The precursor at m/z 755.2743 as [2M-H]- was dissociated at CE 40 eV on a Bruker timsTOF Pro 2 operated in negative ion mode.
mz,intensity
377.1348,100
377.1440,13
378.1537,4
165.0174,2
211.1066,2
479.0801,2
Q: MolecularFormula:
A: C19H23FN2O3S
Q: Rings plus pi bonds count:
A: 9
Q: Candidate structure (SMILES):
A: Cc1c(C(=O)N2CCCC(N(C)CC(=O)O)CC2)sc2cccc(F)c12
